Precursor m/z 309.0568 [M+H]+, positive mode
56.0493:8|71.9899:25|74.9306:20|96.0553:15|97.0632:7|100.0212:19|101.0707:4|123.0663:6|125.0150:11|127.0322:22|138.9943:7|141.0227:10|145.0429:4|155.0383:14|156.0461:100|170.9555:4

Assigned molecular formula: C13H13ClN4OS. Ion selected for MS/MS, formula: C13H14ClN4OS+. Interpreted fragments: 156.0461 C5H8N4S+, 96.0553 C4H6N3+, 71.9899 C2H2NS+. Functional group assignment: ketone, guanidine, thioether, benzene ring, aryl chloride. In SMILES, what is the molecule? O=C(CSC1=NNC2=NCCCN21)c1ccc(Cl)cc1. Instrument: Orbitrap ID-X. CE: NCE 60%.
